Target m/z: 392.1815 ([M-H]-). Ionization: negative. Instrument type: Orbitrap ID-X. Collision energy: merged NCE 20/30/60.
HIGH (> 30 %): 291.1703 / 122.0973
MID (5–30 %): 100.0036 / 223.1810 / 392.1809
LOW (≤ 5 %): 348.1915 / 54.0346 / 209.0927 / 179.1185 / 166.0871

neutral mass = 393.1900
formula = C19H27N3O6
class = Amino acids, peptides, and analogues
groups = carboxylic acid, amide, imide, urea
smiles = O=C(O)CNC(=O)C1C(=O)N(C2CCCCC2)C(=O)N(C2CCCCC2)C1=O
name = Daprodustat
